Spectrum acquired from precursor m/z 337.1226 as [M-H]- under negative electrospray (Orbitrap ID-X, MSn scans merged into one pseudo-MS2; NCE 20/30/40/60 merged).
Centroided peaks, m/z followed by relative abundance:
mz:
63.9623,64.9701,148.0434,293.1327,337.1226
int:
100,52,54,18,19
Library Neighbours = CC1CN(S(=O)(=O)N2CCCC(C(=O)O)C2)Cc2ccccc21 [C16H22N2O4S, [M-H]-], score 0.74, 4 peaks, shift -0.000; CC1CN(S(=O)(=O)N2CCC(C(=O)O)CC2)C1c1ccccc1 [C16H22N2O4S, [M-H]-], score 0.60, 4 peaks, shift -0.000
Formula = C16H22N2O4S
Fragments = 293.1327 C15H21N2O2S-; 148.0434 C5H10NO2S-; 64.9701 HO2S-; 63.9623 O2S-
Neutral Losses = CO2 (carbon dioxide) to 293.1327
Smiles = O=C(O)C1CCCN(S(=O)(=O)N(Cc2ccccc2)C2CC2)C1
